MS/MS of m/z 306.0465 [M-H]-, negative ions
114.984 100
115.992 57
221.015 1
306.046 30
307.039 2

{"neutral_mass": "307.0539", "formula": "C12H10FN5O2S", "fragments": "115.992 C2H2N3OS-", "groups": "thioether; benzene ring; aryl fluoride", "smiles": "c1(O)nnc(SCc2nc(-c3ccc(F)c(C)c3)no2)[nH]1", "instrument": "Bruker timsTOF Pro 2", "collision_energy": "20/40/60 eV combined", "ccs": "188.6"}
